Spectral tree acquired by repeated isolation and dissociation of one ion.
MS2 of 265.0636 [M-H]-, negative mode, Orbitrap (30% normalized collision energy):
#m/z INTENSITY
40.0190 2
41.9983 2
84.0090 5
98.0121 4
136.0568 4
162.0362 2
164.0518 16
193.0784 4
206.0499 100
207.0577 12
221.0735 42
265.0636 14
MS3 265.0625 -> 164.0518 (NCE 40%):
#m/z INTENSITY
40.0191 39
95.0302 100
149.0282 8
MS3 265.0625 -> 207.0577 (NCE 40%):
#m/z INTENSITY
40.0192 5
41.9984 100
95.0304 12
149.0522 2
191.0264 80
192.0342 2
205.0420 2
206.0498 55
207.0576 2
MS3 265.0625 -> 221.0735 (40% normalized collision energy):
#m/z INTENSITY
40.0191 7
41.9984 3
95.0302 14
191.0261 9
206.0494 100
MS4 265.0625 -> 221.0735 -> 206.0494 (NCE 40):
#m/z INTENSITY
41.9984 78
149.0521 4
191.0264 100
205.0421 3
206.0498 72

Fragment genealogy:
C12H10FN2O4- -(C3H3NO3)-> C9H7FNO-
C12H10FN2O4- -(C2H2O2)-> C10H8FN2O2-
C12H10FN2O4- -(CO2)-> C11H10FN2O2- -(CH3)-> C10H7FN2O2-
What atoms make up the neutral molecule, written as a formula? C12H11FN2O4
SMILES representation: C1(=O)NC(C)(c2ccc(F)cc2)C(=O)N1CC(=O)O
